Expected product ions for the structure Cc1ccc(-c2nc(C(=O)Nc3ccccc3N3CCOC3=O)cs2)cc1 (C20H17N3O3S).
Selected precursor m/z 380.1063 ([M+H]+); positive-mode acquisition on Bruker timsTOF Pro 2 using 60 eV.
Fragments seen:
dominant, above 30% of base peak:
130.0658; 174.0377; 202.0327
intermediate, 5-30%:
91.0553; 103.0550; 117.0581; 147.0271; 159.0145
CCS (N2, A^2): 188.2
